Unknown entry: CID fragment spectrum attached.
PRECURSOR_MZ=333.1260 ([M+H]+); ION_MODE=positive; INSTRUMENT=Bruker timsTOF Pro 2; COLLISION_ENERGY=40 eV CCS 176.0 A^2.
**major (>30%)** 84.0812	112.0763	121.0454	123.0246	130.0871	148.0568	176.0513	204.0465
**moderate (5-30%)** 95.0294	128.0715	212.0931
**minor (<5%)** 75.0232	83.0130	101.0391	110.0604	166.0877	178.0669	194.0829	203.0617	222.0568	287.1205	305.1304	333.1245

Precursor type [M+H]+; M(neutral) = 333.1260 - 1.0073 = 332.1187 Da.
Mass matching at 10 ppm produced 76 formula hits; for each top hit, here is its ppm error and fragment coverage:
C14H18F2N2O5 +1.0 ppm, 75%
C10H17FN8O2S +2.4 ppm, 100%
C15H14F2N6O -3.0 ppm, 74%
C17H17FN2O4 +4.5 ppm, 100%
Equal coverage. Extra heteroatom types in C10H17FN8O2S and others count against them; C17H17FN2O4 stands (+4.5 ppm, RDBE 10).
MS2 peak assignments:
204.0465 C11H7FNO2+, loss of C6H11NO2
176.0513 C10H7FNO+, loss of C7H11NO3
148.0568 C9H7FN+, loss of C8H11NO4
112.0763 C6H10NO+, loss of C11H8FNO3
84.0812 C5H10N+, loss of C12H8FNO4; tetrahydropyridinium (piperidine type)
Suggested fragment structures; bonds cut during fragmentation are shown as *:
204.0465 *C(=O)Cc1coc(-c2ccc(F)cc2)n1
176.0513 *Cc1coc(-c2ccc(F)cc2)n1
84.0812 *C1CCCN(*)C1
The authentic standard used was 1-{2-[2-(4-fluorophenyl)-1,3-oxazol-4-yl]acetyl}piperidine-3-carboxylic acid, C17H17FN2O4, SMILES O=C(O)C1CCCN(C(=O)Cc2coc(-c3ccc(F)cc3)n2)C1.
